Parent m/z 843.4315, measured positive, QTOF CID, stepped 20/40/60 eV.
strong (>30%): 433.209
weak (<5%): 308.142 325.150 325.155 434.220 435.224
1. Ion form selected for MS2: [2M+Na]+
2. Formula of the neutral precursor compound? C24H30N2O4
3. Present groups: amide, methoxy, carbamate, benzene ring
4. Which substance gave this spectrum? benzyl N-{1-[2-(4-methoxyphenyl)azepan-1-yl]-1-oxopropan-2-yl}carbamate
5. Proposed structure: COc1ccc(C2CCCCCN2C(=O)C(C)NC(=O)OCc2ccccc2)cc1
